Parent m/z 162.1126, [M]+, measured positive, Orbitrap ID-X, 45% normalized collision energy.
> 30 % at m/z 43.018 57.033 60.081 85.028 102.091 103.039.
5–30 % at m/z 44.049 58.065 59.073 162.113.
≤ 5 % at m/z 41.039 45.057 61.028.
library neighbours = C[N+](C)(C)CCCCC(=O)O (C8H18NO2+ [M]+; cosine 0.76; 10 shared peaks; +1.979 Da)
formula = C7H16NO3+
precursor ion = C7H16NO3+
fragments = 103.039 C4H7O3+, 102.091 C5H12NO+, 85.028 C4H5O2+, 60.081 C3H10N+, 59.073 C3H9N+, 58.065 C3H8N+, 57.033 C3H5O+, 43.018 C2H3O+
class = Organonitrogen compounds / Quaternary ammonium salts
np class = Fatty acids / Fatty esters
name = L-carnitine
smiles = OC(CC(=O)O)C[N+](C)(C)C
reported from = Homo sapiens, Caenorhabditis elegans
